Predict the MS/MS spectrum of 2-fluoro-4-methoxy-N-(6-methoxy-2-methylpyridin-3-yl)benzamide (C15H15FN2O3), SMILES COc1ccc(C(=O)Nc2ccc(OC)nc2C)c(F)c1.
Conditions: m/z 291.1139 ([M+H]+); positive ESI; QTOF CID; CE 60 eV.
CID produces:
strong (>30%): 95.0298 110.0168 153.0351
medium (5-30%): 77.0393 82.0225 97.0461 123.0541 125.0414
weak (<5%): 74.0159 75.0238 81.0142 95.0612 138.0115 150.0427 152.0511
